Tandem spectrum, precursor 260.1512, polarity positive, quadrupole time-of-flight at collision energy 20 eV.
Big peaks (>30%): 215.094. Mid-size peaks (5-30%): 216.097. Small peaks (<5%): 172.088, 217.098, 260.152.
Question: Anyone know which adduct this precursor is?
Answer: [M+H]+
Question: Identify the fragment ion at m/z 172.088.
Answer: C10H10N3+
Question: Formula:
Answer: C13H17N5O
Question: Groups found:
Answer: urea; benzene ring
Question: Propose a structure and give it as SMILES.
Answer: CN(C)C(=O)NCCc1nc(-c2ccccc2)n[nH]1
